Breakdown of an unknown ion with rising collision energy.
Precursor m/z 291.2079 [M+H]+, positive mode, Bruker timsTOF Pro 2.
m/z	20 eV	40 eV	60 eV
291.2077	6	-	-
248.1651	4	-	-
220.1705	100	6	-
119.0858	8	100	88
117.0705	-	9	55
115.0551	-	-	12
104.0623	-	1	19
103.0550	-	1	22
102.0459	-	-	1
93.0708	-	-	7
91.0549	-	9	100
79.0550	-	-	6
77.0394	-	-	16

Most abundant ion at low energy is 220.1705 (C14H22NO+); at high energy it is 91.0549 (C7H7+).
1. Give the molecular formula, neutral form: C17H26N2O2
2. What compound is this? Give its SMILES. Cc1ccc(CCN(CC2CCCO2)C(=O)C(C)N)cc1
